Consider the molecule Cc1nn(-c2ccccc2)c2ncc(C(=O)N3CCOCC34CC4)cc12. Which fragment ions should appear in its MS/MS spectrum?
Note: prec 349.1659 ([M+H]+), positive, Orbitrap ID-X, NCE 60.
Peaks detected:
abundant (above 30% of base peak): 140.049,208.087,236.082,238.098,167.060,185.071,181.076,98.060,209.095
less abundant (5-30%): 169.076,263.093,70.065
